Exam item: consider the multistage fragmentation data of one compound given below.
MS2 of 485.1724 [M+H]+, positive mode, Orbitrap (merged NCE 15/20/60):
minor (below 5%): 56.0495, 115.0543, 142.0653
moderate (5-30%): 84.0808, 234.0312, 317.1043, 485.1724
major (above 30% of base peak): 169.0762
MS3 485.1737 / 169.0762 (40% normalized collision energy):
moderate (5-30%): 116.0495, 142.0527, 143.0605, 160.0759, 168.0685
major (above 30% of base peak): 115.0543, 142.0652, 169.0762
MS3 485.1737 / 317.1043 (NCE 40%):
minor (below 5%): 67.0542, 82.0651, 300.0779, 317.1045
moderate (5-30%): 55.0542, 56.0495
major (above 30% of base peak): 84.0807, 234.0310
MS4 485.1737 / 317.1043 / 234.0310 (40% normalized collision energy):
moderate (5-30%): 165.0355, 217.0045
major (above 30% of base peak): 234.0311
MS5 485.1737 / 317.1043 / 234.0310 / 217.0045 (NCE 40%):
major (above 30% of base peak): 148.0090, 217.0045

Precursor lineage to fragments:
C24H24F3N6S+, minus C13H15F3N4S gives C11H9N2+
C24H24F3N6S+, minus C11H8N2 gives C13H16F3N4S+, minus C5H9N gives C8H7F3N3S+, minus H3N gives C8H4F3N2S+
FORMULA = C24H23F3N6S
SMILES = N#Cc1cc2c(C)c(CN3CCC(Nc4ncnc5sc(CC(F)(F)F)cc45)CC3)ccc2[nH]1
